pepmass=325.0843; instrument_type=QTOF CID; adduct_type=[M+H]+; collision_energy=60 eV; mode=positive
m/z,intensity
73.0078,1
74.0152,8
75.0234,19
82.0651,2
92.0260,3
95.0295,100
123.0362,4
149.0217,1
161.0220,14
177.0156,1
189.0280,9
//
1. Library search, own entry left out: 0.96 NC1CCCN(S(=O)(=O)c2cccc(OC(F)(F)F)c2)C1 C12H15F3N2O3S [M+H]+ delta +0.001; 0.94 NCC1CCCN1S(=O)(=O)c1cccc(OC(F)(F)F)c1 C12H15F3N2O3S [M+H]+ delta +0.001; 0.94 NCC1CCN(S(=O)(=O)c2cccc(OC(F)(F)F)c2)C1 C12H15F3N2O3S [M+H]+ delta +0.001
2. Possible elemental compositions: C13H18ClFO6 (-1.8 ppm), C13H22FO2PS2 (-3.9 ppm), C12H15F3N2O3S (+4.6 ppm), C17H15F3OS (-7.9 ppm); 84 CHNOPSFCl formulas within 10 ppm
3. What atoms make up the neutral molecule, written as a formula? C12H15F3N2O3S
4. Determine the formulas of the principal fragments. 75.0234 C6H3+; 74.0152 C6H2+
5. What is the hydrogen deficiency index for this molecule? 5
6. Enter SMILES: NC1CCCN(S(=O)(=O)c2ccc(OC(F)(F)F)cc2)C1
